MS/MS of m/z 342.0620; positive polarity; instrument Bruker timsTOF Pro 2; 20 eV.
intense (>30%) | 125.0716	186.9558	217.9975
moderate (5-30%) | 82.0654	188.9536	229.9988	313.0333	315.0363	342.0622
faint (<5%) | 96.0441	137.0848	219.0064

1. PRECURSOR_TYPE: [M+H]+
2. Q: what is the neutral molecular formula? C14H17BrFN3O
3. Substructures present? secondary amine; urea; benzene ring; piperidine; pyrrolidine; aryl fluoride; aryl bromide
4. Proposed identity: 3-[(1R,5S,6R)-3-azabicyclo[3.1.0]hexan-6-yl]-1-[(2-bromo-4-fluorophenyl)methyl]-1-methylurea
5. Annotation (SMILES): CN(Cc1ccc(F)cc1Br)C(=O)NC1C2CNCC21
